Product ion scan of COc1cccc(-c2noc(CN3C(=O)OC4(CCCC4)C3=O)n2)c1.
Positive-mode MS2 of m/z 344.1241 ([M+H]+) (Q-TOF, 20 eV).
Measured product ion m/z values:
large, over 30%: m/z 81.070 [C6H9+],95.050 [C6H7O+],124.076 [C7H10NO+],168.066 [C8H10NO3+],196.061
medium, 5 to 30%: m/z 79.055 [C6H7+],96.081 [C6H10N+],149.071 [C8H9N2O+],161.071 [C9H9N2O+],344.125 [C17H18N3O5+]
small, up to 5%: m/z 67.055 [C5H7+],282.124 [C16H16N3O2+]
Collision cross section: 183.5
